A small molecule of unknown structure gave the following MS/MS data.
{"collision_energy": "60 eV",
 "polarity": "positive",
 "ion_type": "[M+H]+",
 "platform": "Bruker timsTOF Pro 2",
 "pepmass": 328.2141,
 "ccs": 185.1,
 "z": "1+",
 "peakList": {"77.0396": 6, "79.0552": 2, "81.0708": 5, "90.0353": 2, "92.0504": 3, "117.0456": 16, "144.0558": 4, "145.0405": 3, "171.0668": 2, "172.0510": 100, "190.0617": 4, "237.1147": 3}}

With [M+H]+ as the ion type, we get M = 328.2141 - 1.0073 = 327.2068.
Considering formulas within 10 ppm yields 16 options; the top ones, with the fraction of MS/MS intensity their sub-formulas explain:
C10H27ClFN9 +1.9 ppm, 69%
C18H25N5O +2.8 ppm, 95%
C13H25F4N5 +6.8 ppm, 74%
The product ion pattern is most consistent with C18H25N5O (mass error +2.8 ppm, RDBE 9).
Diagnostic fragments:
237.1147 C14H13N4+, loss of C4H13NO
172.0510 C9H6N3O+, loss of C9H20N2
144.0558 C8H6N3+, loss of C10H20N2O
81.0708 C6H9+, loss of C12H17N5O
77.0396 C6H5+, loss of C12H21N5O; phenyl
Fragment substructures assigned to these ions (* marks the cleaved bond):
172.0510 *C(=O)c1ncn(-c2ccccc2)n1
144.0558 *c1ncn(-c2ccccc2)n1
77.0396 *c1ccccc1
Final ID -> CC1(C)CC(NC(=O)c2ncn(-c3ccccc3)n2)CC(C)(C)N1 | C18H25N5O
